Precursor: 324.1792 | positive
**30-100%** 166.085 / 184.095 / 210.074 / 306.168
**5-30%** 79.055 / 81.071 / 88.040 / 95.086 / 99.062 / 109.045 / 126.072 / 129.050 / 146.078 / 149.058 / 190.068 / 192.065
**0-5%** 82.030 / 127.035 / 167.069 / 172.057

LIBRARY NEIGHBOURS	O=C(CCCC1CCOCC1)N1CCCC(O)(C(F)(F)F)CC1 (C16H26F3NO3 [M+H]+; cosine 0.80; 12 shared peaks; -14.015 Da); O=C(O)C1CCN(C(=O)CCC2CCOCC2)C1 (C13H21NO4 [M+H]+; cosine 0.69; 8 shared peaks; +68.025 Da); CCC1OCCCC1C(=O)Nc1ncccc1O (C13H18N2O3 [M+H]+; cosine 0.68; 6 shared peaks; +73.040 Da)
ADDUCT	[M+H]+
FORMULA	C15H24F3NO3
FRAGMENTS	306.168 C15H23F3NO2+, 210.074 C8H11F3NO2+, 184.095 C7H13F3NO+, 166.085 C7H11F3N+, 149.058 C7H8F3+, 146.078 C7H10F2N+, 129.050 C7H7F2+, 95.086 C7H11+
NEUTRAL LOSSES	H2O (water) to 306.168
SMILES	O=C(CC1CCCCC1O)N1CCCC(O)(C(F)(F)F)CC1
INSTRUMENT	Bruker timsTOF Pro 2
COLLISION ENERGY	40 eV
